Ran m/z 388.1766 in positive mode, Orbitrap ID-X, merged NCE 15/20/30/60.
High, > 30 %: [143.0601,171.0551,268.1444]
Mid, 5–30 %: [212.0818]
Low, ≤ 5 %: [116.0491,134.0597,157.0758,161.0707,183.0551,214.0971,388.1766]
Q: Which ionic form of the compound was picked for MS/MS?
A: [M+H]+
Q: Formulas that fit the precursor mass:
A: C22H21N5O2 (-0.5 ppm), C14H23ClFN9O (-1.3 ppm), C17H29F4NS2 (+4.1 ppm), C20H26N3O3P (-4.8 ppm); 40 CHNOPSFCl formulas within 5 ppm
Q: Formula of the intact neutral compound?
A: C22H21N5O2
Q: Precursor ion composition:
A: C22H22N5O2+
Q: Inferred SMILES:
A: N#Cc1ccnc(OCC2CCCN(C(=O)c3cccc(-n4cccn4)c3)C2)c1
